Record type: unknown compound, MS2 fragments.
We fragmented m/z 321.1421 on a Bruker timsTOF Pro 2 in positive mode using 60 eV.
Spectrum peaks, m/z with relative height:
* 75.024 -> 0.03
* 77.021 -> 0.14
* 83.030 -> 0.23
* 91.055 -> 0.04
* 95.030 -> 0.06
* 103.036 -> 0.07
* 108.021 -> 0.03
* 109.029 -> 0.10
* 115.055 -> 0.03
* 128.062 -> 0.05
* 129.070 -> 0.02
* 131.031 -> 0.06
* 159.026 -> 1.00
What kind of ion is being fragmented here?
[M+H]+
What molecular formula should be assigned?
C17H18F2N2O2
Functional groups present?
amide, primary amine, benzene ring, pyrrolidine, furan
Proposed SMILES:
c1(C(=O)N2CC(N)C(c3ccccc3)C2)oc(C(F)F)cc1C
